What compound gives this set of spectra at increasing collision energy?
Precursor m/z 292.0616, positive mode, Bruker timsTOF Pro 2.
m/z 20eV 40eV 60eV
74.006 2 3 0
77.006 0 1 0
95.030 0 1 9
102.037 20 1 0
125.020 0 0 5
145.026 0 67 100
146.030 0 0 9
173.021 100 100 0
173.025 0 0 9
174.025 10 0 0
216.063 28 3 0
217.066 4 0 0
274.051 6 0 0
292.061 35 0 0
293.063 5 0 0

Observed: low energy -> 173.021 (C8H4F3O+) base peak; high energy -> 145.026 (C7H4F3+) base peak.
Note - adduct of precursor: [M+H]+
Write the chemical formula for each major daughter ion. 216.063 C10H9F3NO+; 173.021 C8H4F3O+; 145.026 C7H4F3+; 102.037 C4H8NS+
Neutral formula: C12H12F3NO2S
Propose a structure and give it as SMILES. O=C(c1ccc(C(F)(F)F)cc1)N1CCS(=O)CC1
